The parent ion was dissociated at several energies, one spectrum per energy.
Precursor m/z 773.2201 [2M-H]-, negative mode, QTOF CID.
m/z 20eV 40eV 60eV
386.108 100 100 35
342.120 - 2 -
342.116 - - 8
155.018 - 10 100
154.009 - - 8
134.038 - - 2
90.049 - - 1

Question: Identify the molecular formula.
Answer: C20H21NO5S
Question: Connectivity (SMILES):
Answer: Cc1ccc(S(=O)(=O)Cc2ccc(C(=O)N3CCCC3C(=O)O)cc2)cc1
